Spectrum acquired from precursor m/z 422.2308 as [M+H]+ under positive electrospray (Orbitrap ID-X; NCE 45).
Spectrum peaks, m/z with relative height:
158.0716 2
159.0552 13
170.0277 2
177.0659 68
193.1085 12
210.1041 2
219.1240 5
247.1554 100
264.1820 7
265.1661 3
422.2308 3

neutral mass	421.2226
precursor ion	C22H28N7O2+
fragments	264.1820 C13H22N5O+; 247.1554 C13H19N4O+; 219.1240 C11H15N4O+; 193.1085 C9H13N4O+; 159.0552 C9H7N2O+
formula	C22H27N7O2
rdbe	13
groups	amide, benzene ring, piperidine, morpholine, imidazole, pyrimidine
smiles	Cc1nc2c(C(=O)NC3CCCN(c4cc(N5CCOCC5)ncn4)C3)cccc2[nH]1
